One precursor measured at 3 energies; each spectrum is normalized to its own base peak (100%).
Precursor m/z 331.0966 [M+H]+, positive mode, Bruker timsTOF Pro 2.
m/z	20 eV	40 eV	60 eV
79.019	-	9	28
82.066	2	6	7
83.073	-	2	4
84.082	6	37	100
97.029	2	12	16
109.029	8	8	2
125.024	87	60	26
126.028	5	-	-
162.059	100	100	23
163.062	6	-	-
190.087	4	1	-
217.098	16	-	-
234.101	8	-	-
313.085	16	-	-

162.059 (C6H12NO2S+) is most intense at low collision energy but is overtaken by 84.082 (C5H10N+) at high collision energy.
Fragments	313.085 C13H17N2O5S+; 217.098 C12H13N2O2+; 162.059 C6H12NO2S+; 125.024 C6H5O3+; 97.029 C5H5O2+; 84.082 C5H10N+; 79.019 C5H3O+
Formula	C13H18N2O6S
Smiles	CS(=O)(=O)N1CCCCC1C(=O)NCc1ccc(C(=O)O)o1
